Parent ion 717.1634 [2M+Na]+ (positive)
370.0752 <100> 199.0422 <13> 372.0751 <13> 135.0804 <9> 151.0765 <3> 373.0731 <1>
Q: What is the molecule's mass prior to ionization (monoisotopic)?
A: 347.0861
Q: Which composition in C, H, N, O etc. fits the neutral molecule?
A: C14H21NO5S2
Q: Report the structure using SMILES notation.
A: COc1cc(C)c(S(=O)(=O)NCC2(S(C)(=O)=O)CC2)cc1C
Q: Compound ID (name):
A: N-[(1-methanesulfonylcyclopropyl)methyl]-4-methoxy-2,5-dimethylbenzene-1-sulfonamide
Q: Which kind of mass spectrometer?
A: Bruker timsTOF Pro 2
Q: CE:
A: 60 eV
Q: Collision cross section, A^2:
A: 262.7
